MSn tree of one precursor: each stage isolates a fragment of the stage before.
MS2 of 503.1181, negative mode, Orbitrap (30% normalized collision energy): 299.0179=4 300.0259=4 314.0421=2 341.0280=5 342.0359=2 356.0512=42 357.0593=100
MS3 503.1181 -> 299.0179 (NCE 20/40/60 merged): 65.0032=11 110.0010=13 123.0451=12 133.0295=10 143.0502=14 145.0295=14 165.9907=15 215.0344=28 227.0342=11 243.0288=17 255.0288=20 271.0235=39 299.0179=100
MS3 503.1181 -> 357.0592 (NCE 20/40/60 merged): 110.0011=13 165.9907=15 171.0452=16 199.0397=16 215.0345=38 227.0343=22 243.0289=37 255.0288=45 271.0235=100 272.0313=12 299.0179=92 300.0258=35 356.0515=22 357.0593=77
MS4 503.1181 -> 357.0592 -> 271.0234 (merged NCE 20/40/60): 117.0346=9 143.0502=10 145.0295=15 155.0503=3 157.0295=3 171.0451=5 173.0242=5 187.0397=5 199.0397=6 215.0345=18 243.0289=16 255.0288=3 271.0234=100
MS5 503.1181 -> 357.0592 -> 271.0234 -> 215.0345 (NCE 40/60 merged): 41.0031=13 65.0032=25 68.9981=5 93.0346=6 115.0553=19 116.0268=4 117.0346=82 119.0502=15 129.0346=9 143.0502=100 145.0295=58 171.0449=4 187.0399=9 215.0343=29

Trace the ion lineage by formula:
C24H23O12- -(C9H16O5)-> C15H7O7-
C24H23O12- -(C6H10O4)-> C18H13O8- -(C4H6O2)-> C14H7O6- -(C2O2)-> C12H7O4-
1. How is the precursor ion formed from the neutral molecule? [M-H]-
2. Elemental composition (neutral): C24H24O12
3. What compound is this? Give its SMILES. C1(O)C(O)C(C)OC(Oc2c(-c3ccc(O)cc3)oc3c(OC(C)=O)c(OC)cc(O)c3c2=O)C1O
